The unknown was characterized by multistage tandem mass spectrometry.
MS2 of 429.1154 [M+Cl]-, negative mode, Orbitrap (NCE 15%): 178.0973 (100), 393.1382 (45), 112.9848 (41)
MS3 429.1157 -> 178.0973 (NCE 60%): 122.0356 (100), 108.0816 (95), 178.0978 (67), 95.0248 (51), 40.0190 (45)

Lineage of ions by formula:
C18H23ClFN4O3S- -(C9H11ClFNO2S)-> C9H12N3O-
Which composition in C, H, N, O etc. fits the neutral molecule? C18H23FN4O3S
Proposed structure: c1(S(=O)(=O)NCCOc2cc(N3CCCCC3)ncn2)ccc(F)c(C)c1
